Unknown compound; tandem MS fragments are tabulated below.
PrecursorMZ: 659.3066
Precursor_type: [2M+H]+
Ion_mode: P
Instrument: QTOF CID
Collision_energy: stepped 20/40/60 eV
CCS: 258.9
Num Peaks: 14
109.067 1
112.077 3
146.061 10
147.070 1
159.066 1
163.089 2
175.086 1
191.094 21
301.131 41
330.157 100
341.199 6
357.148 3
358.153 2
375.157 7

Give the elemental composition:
C16H19N5O3
Can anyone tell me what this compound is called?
N-[1-(3-methoxyphenyl)-1H-1,2,3-triazol-4-yl]-3-methyl-6-oxopiperidine-3-carboxamide
Predicted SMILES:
COc1cccc(-n2cc(NC(=O)C3(C)CCC(=O)NC3)nn2)c1
